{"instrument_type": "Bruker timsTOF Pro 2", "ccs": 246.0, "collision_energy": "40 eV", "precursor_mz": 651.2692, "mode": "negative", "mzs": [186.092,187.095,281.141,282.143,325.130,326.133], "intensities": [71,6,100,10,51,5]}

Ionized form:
[2M-H]-
Elemental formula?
C17H18N4O3
Which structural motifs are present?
carboxylic acid; amide; benzene ring
Molecular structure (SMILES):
Cc1nnc2n1CC(C(=O)O)N(C(=O)c1cccc3c1CCC3)C2
Identify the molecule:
7-(2,3-dihydro-1H-indene-4-carbonyl)-3-methyl-5H,6H,7H,8H-[1,2,4]triazolo[4,3-a]pyrazine-6-carboxylic acid
